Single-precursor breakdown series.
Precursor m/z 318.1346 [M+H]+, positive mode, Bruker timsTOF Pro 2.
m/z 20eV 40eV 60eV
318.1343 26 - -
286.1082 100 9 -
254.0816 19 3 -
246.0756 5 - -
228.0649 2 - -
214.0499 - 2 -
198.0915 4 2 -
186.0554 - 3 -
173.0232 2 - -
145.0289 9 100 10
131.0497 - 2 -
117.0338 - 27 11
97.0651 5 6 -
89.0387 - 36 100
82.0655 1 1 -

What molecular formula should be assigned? C17H19NO5
What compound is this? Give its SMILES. C1(OC)CC(COC)N(C(=O)c2cc3ccccc3c(=O)o2)C1
Annotated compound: 3-[(2S,4R)-4-methoxy-2-(methoxymethyl)pyrrolidine-1-carbonyl]-1H-isochromen-1-one
